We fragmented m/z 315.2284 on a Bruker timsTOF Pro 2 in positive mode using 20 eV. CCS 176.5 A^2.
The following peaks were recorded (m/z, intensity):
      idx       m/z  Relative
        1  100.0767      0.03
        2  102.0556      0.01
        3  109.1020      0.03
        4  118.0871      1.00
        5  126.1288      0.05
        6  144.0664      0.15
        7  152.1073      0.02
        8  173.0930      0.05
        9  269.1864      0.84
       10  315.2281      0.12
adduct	[M+H]+
neutral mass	314.2206
precursor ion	C16H31N2O4+
fragments	269.1864 C14H25N2O3+, 173.0930 C7H13N2O3+, 144.0664 C6H10NO3+, 126.1288 C8H16N+, 118.0871 C5H12NO2+
neutral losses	C2H6O (ethanol) to 269.1864
diagnostic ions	100.0767 = methylene-morpholinium
formula	C16H30N2O4
rdbe	3
groups	alcohol, urea, morpholine
smiles	CCOC(CCNC(=O)N1CCOCC1CO)C1CCCC1
